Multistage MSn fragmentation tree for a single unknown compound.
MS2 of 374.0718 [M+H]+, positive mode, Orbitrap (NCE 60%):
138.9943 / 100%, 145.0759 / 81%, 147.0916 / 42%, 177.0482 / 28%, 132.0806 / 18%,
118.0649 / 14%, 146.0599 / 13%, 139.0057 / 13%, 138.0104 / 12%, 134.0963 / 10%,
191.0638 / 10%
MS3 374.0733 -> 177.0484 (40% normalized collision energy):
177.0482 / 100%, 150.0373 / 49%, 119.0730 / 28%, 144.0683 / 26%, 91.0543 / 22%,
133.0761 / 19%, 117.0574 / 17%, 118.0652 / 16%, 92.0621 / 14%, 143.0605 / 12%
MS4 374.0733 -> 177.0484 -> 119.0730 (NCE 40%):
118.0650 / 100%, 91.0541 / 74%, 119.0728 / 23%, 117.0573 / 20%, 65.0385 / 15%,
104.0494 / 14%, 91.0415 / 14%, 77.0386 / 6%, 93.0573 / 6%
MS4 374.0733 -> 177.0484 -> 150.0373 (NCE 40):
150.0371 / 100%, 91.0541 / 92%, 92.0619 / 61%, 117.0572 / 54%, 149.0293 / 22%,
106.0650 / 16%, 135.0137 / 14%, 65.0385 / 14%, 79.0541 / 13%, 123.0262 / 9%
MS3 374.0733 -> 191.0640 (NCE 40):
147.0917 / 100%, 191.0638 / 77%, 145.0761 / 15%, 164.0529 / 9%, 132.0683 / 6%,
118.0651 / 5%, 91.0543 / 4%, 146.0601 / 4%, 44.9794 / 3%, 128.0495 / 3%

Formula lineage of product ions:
C18H17ClN3O2S+ -(C9H8ClNO2)-> C9H9N2S+ -(CNS)-> C8H9N+
C18H17ClN3O2S+ -(C9H8ClNO2)-> C9H9N2S+ -(CHN)-> C8H8NS+
C18H17ClN3O2S+ -(C8H6ClNO2)-> C10H11N2S+
{"formula": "C18H16ClN3O2S", "smiles": "O=C(NN=C1SCC(=O)N1c1cc(C)ccc1C)c1ccccc1Cl"}
